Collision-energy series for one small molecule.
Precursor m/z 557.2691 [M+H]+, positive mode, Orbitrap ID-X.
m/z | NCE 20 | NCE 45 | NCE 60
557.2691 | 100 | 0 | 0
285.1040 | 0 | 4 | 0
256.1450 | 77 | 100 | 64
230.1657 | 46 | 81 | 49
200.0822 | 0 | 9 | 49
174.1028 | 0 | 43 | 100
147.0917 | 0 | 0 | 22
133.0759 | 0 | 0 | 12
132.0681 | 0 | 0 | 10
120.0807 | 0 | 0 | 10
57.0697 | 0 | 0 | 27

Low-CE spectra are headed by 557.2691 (C31H34FN6O3+); high-CE spectra are headed by 174.1028 (C10H12N3+).
- Label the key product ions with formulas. 256.1450 C15H18N3O+, 230.1657 C14H20N3+, 200.0822 C11H10N3O+, 174.1028 C10H12N3+, 147.0917 C9H11N2+, 133.0759 C8H9N2+, 57.0697 C4H9+
- Candidate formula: C31H33FN6O3
- Class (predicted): Pyrazoles
- Identify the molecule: Pexmetinib
- Propose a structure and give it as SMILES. Cc1ccc(-n2nc(C(C)(C)C)cc2NC(=O)NCc2cc(F)ccc2Oc2ccc3c(cnn3CCO)c2)cc1
